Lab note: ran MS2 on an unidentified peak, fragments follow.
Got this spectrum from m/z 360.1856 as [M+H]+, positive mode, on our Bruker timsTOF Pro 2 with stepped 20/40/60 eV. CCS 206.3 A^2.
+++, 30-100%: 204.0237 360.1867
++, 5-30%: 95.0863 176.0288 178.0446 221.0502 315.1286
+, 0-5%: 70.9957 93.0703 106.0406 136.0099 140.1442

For [M+H]+ the neutral molecule weighs 360.1856 - 1.0073 = 359.1783.
formula_candidates=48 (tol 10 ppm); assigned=C18H25N5OS; error=+1.0 ppm; rdbe=9
Reading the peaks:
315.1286 C16H19N4OS+, loss of dimethylamine or ethylamine (C2H7N)
221.0502 C9H9N4OS+, loss of C9H17N
204.0237 C9H6N3OS+, loss of C9H20N2
178.0446 C8H8N3S+, loss of C10H18N2O
176.0288 C8H6N3S+, loss of C10H20N2O
140.1442 C9H18N+, loss of C9H8N4OS
95.0863 C7H11+, loss of C11H15N5OS
Substructures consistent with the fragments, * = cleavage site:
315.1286 *CC1CCC(NC(=O)c2sc(-c3ncccn3)nc2C)CC1
221.0502 *NC(=O)c1sc(-c2ncccn2)nc1C
204.0237 *C(=O)c1sc(-c2ncccn2)nc1C
178.0446 *c1sc(-c2ncccn2)nc1C
Result: N-{4-[(dimethylamino)methyl]cyclohexyl}-4-methyl-2-(pyrimidin-2-yl)-1,3-thiazole-5-carboxamide | C18H25N5OS | Cc1nc(-c2ncccn2)sc1C(=O)NC1CCC(CN(C)C)CC1
